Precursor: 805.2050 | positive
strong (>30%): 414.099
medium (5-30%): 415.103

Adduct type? [2M+Na]+. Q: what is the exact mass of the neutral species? 391.1090. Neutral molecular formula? C19H21NO6S. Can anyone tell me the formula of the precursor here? C38H42N2NaO12S2+. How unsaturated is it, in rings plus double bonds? 10. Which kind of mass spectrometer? Bruker timsTOF Pro 2. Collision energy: 60 eV. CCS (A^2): 272.5.
